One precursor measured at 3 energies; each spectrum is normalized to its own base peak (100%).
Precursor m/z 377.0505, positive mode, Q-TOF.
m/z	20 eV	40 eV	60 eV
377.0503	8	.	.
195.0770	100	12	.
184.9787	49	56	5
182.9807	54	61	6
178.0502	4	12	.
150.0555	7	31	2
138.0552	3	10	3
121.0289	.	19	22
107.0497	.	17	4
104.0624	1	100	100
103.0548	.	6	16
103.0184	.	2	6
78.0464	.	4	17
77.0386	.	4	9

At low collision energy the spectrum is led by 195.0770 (C9H11N2O3+); at high energy, 104.0624 (C8H8+) takes over.
1. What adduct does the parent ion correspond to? [M+H]+
2. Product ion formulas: 195.0770 C9H11N2O3+, 182.9807 C8H8Br+, 178.0502 C9H8NO3+, 150.0555 C8H8NO2+, 138.0552 C7H8NO2+, 121.0289 C7H5O2+, 107.0497 C7H7O+, 104.0624 C8H8+
3. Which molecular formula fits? C17H17BrN2O3
4. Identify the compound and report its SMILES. NC(=O)COc1ccc(C(=O)NC(C)c2ccc(Br)cc2)cc1
